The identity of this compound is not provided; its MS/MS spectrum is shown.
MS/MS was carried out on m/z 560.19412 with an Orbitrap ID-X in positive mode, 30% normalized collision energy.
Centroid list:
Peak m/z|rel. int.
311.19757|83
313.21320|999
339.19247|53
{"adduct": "[M+H]+", "formula": "C26H31Cl2N7O3", "smiles": "c1(N2CCN(CC)CC2)ccc(Nc2cc(N(C)C(=O)Nc3c(Cl)c(OC)cc(OC)c3Cl)ncn2)cc1", "name": "Infigratinib"}
